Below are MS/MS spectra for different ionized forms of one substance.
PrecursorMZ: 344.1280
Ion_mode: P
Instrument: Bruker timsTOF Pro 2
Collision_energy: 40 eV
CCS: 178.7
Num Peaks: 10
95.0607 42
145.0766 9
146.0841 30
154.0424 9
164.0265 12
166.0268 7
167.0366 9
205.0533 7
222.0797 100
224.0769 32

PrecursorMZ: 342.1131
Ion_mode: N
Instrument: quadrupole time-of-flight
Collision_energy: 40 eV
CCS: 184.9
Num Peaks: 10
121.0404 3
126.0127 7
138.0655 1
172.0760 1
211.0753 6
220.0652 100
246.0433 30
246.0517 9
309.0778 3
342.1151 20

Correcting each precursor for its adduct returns 343.1207 from 344.1280 as [M+H]+, 343.1204 from 342.1131 as [M-H]-.
Formula	C17H18ClN5O
Fragments	from the [M+H]+ precursor, 222.0797 C11H13ClN3+, 205.0533 C11H10ClN2+, 95.0607 C5H7N2+
Smiles	Cc1nn(-c2ccc(Cl)cc2)c(NC(=O)Cc2cnn(C)c2)c1C
